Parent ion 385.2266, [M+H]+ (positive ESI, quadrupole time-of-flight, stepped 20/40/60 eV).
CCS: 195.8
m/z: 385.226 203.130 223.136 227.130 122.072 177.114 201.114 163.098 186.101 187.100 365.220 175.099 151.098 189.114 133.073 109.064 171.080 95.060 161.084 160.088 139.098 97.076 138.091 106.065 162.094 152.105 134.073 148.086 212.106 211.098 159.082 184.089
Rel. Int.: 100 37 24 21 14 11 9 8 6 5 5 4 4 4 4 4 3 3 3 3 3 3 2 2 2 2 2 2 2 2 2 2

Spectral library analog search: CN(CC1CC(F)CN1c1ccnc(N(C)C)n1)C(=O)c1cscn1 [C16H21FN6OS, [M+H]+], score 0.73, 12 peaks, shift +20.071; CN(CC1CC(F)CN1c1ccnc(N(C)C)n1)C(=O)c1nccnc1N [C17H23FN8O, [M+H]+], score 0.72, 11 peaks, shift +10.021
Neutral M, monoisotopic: 384.2186
Candidate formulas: C19H25FN8 (+1.8 ppm), C17H33FO8 (+8.8 ppm), C19H30F2N4S (+8.8 ppm); 57 CHNOPSFCl formulas within 10 ppm
Based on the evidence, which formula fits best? C19H25FN8
Which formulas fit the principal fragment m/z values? 227.130 C13H15N4+, 223.136 C11H16FN4+, 203.130 C11H15N4+, 177.114 C9H13N4+, 122.072 C6H8N3+
Structure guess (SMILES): Cc1nnc(N(C)CC2CC(F)CN2c2ccnc(N(C)C)n2)c(C#N)c1C
